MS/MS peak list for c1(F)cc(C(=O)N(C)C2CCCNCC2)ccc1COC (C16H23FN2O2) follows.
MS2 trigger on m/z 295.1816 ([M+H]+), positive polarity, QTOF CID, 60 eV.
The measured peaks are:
• 69.070[0.08] = C5H9+
• 70.065[0.09] = C4H8N+
• 81.014[0.09]
• 81.070[0.09] = C6H9+
• 98.097[0.89] = C6H12N+
• 107.029[1.00] = C7H4F+
• 109.045[0.08] = C7H6F+
• 167.050[0.12] = C9H8FO2+
